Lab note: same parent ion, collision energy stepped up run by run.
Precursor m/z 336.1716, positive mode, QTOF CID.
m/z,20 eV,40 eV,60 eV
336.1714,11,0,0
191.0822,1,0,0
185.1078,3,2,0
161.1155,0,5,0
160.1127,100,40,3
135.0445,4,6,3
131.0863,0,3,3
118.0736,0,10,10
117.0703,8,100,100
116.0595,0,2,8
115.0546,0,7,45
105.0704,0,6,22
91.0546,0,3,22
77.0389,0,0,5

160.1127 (C11H14N+) is most intense at low collision energy but is overtaken by 117.0703 (C9H9+) at high collision energy.
Adduct	[M+H]+
Fragments	160.1127 C11H14N+; 117.0703 C9H9+; 115.0546 C9H7+; 105.0704 C8H9+; 91.0546 C7H7+
Formula	C20H21N3O2
Name	2-{[5-(4-methoxyphenyl)-1,2,4-oxadiazol-3-yl]methyl}-2,3,4,5-tetrahydro-1H-2-benzazepine
Smiles	COc1ccc(-c2nc(CN3CCCc4ccccc4C3)no2)cc1
